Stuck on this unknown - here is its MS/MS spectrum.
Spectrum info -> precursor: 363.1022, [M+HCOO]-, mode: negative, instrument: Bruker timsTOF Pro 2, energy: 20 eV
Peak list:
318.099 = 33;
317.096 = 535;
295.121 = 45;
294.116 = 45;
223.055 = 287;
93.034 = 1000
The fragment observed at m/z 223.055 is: C10H11N2O2S-
Elemental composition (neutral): C16H18N2O3S
Total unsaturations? 9
Assigned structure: CCC(COc1ccccc1)NC(=O)c1cc(C(N)=O)cs1
